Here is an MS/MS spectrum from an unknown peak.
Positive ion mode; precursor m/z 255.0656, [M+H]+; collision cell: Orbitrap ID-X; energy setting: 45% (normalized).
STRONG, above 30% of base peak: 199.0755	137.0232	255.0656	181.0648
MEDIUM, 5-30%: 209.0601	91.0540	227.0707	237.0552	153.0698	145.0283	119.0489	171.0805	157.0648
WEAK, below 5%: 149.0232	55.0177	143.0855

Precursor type [M+H]+; M(neutral) = 255.0656 - 1.0073 = 254.0583 Da.
14 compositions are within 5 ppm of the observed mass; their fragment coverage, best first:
C6H12FN4O4P +1.2 ppm, 100%
C15H10O4 +1.6 ppm, 100%
C7H12ClFN4O3 +0.5 ppm, 67%
C12H11FO5 -2.9 ppm, 59%
Parsimony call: C15H10O4 (+1.6 ppm, RDBE 11) beats C6H12FN4O4P, which covers the fragments equally but needs more heteroatom kinds.
How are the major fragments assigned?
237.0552 C15H9O3+, loss of water (H2O)
227.0707 C14H11O3+, loss of carbon monoxide (CO)
209.0601 C14H9O2+, loss of CH2O2
199.0755 C13H11O2+, loss of C2O2
181.0648 C13H9O+, loss of C2H2O3
145.0283 C9H5O2+, loss of C6H6O2
137.0232 C7H5O3+, loss of C8H6O
119.0489 C8H7O+, loss of C7H4O3
91.0540 C7H7+, loss of C8H4O4; benzyl/tropylium
Structural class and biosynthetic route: Shikimates and Phenylpropanoids; Flavonoids
What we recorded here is Hispidol, with formula C15H10O4 and SMILES O=C1C(=Cc2ccc(O)cc2)Oc2cc(O)ccc21.
